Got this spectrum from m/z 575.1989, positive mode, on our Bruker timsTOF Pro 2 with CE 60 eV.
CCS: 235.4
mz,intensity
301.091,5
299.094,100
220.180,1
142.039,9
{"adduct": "[2M+Na]+", "neutral_mass": "276.1045", "formula": "C13H16N4OS", "fragments": "299.094 C13H16N4NaOS+"}
